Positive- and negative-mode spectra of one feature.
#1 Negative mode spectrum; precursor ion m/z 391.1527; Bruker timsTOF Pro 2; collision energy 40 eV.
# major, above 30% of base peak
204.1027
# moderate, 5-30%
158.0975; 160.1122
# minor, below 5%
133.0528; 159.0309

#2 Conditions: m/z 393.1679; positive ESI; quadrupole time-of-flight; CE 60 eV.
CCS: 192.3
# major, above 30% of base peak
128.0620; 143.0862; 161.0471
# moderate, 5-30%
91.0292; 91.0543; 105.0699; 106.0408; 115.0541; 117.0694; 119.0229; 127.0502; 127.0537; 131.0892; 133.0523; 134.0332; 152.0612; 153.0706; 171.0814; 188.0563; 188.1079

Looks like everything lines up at 392.1600 from 391.1527 as [M-H]-; 392.1606 from 393.1679 as [M+H]+ neutral.
1. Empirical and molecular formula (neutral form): C20H20N6O3
2. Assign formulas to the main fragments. from the [M+H]+ precursor, 153.0706 C12H9+; 143.0862 C11H11+; 128.0620 C10H8+; 117.0694 C9H9+; 91.0543 C7H7+
3. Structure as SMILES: O=C(O)c1ccccc1C1CCN(C(=O)Nc2cccnc2-n2cncn2)CC1
